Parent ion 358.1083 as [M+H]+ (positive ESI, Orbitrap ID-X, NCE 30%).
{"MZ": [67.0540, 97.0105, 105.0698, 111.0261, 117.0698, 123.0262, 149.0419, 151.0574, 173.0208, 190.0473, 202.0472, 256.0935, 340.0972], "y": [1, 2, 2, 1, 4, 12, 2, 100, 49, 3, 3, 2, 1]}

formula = C17H18F3NO2S
precursor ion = C17H19F3NO2S+
groups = amide; alcohol; benzene ring; thiophene; trifluoromethyl
smiles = O=C(NCCC(CCO)c1ccsc1)c1cccc(C(F)(F)F)c1
name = N-[5-hydroxy-3-(thiophen-3-yl)pentyl]-3-(trifluoromethyl)benzamide
